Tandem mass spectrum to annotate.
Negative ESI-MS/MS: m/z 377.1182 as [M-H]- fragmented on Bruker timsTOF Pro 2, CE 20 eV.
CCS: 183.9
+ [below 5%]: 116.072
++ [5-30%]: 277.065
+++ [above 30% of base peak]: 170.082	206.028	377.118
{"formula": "C18H22N2O5S", "rdbe": "9", "groups": "carboxylic acid; amide; sulfonamide; benzene ring", "smiles": "c1ccc2ccc(S(=O)(=O)NCCC(=O)NCC(C)(C)C(=O)O)cc2c1"}
